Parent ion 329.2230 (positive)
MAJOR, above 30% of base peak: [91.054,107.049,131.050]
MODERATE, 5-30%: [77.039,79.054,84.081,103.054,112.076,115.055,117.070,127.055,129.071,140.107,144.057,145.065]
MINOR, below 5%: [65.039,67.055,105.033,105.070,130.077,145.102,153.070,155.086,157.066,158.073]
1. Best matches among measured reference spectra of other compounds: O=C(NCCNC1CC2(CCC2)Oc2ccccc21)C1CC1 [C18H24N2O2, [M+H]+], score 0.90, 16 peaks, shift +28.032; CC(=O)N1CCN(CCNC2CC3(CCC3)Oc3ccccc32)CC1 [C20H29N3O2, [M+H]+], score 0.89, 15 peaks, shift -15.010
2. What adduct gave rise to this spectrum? [M+H]+
3. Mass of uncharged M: 328.2151
4. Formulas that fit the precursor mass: C13H28N8S (-0.1 ppm), C15H31F3N2S (-0.9 ppm), C17H29FN2O3 (-1.5 ppm), C20H28N2O2 (+2.0 ppm), C19H33ClO2 (-3.6 ppm); 19 CHNOPSFCl formulas within 10 ppm
5. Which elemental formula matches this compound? C20H28N2O2
6. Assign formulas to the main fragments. 131.050 C9H7O+; 127.055 C10H7+; 107.049 C7H7O+; 91.054 C7H7+; 84.081 C5H10N+
7. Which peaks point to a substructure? 91.054 = benzyl/tropylium; 84.081 = tetrahydropyridinium (piperidine type); 77.039 = phenyl
8. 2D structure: O=C1CCCCN1CCCNC1CC2(CCC2)Oc2ccccc21
9. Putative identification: 1-[3-({3,4-dihydrospiro[1-benzopyran-2,1'-cyclobutan]-4-yl}amino)propyl]piperidin-2-one
10. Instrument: Bruker timsTOF Pro 2
11. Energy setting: 60 eV
12. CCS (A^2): 181.8
